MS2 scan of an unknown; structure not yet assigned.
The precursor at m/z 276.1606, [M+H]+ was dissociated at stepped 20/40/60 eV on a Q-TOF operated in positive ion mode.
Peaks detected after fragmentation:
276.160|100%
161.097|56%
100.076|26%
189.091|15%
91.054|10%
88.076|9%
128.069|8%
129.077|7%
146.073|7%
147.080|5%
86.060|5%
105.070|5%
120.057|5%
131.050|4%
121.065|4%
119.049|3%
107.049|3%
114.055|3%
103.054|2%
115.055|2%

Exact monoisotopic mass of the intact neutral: 275.1521. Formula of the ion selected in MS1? C16H22NO3+. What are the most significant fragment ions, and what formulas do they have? 189.091 C12H13O2+, 161.097 C11H13O+, 147.080 C10H11O+, 146.073 C10H10O+, 128.069 C6H10NO2+, 100.076 C5H10NO+, 91.054 C7H7+, 88.076 C4H10NO+. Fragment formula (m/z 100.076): C5H10NO+. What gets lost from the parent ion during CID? C4H9NO (morpholine) to 189.091. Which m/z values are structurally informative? 100.076 = methylene-morpholinium; 91.054 = benzyl/tropylium. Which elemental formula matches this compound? C16H21NO3. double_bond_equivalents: 7. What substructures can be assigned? amide; benzene ring; morpholine. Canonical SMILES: O=C(COc1cccc2c1CCCC2)N1CCOCC1.
